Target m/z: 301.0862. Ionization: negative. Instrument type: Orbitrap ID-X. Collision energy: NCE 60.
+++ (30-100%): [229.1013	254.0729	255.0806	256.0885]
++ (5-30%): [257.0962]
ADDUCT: [M-H]-
FORMULA: C20H14O3
PRECURSOR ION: C20H13O3-
FRAGMENTS: 257.0962 C19H13O-, 256.0885 C19H12O-, 255.0806 C19H11O-, 254.0729 C19H10O-, 229.1013 C18H13-
RDBE: 14
SMILES: O=C(O)c1ccccc1C(=O)c1ccc2c3c(cccc13)CC2
